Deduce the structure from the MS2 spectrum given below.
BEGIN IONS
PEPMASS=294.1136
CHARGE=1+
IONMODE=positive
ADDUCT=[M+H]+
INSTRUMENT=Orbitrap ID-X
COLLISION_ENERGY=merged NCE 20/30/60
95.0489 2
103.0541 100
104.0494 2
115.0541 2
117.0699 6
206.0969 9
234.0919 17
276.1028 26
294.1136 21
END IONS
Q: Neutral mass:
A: 293.1052
Q: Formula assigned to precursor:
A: C18H16NO3+
Q: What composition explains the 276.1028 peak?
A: C18H14NO2+
Q: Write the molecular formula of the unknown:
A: C18H15NO3
Q: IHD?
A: 12
Q: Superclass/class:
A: Azoles / Oxazoles
Q: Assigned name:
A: oxaprozin
Q: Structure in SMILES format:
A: c1cccc(-c2oc(CCC(=O)O)nc2-c2ccccc2)c1
